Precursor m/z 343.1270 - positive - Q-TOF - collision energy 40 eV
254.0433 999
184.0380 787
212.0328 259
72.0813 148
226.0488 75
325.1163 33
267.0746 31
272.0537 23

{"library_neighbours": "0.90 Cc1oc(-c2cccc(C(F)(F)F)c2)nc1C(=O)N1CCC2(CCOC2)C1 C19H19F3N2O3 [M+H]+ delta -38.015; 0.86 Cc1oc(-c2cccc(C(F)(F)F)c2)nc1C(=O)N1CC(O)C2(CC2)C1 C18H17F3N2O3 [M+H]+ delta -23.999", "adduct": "[M+H]+", "formula": "C16H17F3N2O3", "fragments": "325.1163 C16H16F3N2O2+; 267.0746 C13H10F3N2O+; 254.0433 C12H7F3NO2+; 212.0328 C10H5F3NO+; 184.0380 C9H5F3N+; 72.0813 C4H10N+", "rdbe": "8", "smiles": "Cc1oc(-c2cccc(C(F)(F)F)c2)nc1C(=O)N(C)C(C)CO"}
